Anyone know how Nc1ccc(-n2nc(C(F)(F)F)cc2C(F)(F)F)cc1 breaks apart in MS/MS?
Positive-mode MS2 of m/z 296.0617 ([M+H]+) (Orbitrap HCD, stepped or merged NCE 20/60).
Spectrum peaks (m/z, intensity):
Ion m/z,Intensity,label
296.0620,100,C11H8F6N3+
132.0680,21,
65.0384,20,
92.0492,11,C6H6N+
259.0290,10,C11H4F5N2+
93.0571,10,C6H7N+
227.0671,9,C10H8F3N3+
158.0713,8,C9H8N3+
256.0496,8,C11H6F4N3+
236.0441,7,C11H5F3N3+
200.0552,7,
207.0609,7,C10H7F2N3+
180.0491,7,
181.0580,6,
